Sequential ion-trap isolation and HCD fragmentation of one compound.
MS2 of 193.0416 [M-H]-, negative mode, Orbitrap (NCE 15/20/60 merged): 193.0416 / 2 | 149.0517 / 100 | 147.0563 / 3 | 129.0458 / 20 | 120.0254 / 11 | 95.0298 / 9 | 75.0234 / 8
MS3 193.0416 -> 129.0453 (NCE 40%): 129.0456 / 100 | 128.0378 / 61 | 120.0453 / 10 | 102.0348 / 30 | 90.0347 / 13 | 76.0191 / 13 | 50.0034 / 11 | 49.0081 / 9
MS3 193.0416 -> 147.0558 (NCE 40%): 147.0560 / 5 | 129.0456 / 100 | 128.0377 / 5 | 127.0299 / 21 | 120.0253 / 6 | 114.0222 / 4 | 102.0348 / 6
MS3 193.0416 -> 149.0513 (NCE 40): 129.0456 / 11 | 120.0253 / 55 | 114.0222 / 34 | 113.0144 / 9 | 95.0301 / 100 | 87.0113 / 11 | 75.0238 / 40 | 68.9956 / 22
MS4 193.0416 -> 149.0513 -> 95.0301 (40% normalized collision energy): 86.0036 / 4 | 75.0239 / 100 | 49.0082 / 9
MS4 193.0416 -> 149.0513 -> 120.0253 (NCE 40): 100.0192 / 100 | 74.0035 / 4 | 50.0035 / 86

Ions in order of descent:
C9H6FN2O2- -(CHFO2)-> C8H5N2-
C9H6FN2O2- -(CO2)-> C8H6FN2- -(C2H2N2)-> C6H4F-
C9H6FN2O2- -(CO2)-> C8H6FN2- -(CH3N)-> C7H3FN-
Question: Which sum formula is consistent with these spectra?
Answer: C9H7FN2O2
Question: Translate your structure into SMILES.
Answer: Cn1ncc2ccc(F)c(C(=O)O)c21
